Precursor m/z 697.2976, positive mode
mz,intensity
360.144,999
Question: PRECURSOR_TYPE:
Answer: [2M+Na]+
Question: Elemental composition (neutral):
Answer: C18H19N5O2
Question: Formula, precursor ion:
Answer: C36H38N10NaO4+
Question: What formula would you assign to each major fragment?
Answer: 360.144 C18H19N5NaO2+
Question: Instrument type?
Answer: Bruker timsTOF Pro 2
Question: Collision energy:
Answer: 40 eV
Question: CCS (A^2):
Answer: 253.8
